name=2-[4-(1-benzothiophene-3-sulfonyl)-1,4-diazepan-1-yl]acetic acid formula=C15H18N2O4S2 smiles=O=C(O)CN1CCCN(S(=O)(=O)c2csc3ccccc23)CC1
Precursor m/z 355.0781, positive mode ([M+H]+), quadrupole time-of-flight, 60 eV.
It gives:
196.9738 10 C8H5O2S2+
180.9777 8 C8H5OS2+
149.0057 74
133.0109 100 C8H5S+
121.0102 27
116.0706 36 C5H10NO2+
113.1084 7 C6H13N2+
111.0921 47 C6H11N2+
99.0909 5 C5H11N2+
98.0844 9 C5H10N2+
97.0758 7 C5H9N2+
89.0388 62
88.0769 7 C4H10NO+
85.0881 5 C5H11N+
84.0806 13 C5H10N+
83.0737 6 C5H9N+
82.0644 52 C5H8N+
72.0808 20 C4H10N+
70.0647 24 C4H8N+
68.0494 16 C4H6N+
